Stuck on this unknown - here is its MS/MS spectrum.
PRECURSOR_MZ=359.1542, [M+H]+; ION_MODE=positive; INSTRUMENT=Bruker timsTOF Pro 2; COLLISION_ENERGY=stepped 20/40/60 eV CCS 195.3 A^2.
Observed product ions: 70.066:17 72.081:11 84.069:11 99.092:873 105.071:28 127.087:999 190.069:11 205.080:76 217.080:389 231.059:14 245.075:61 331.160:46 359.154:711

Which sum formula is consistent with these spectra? C18H22N4O2S
Functional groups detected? amide, lactam, tertiary amine, benzene ring, piperazine, thiazole
Elucidated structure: Cc1cccc(Cc2cnc(NC(=O)CN3CCN(C)C(=O)C3)s2)c1
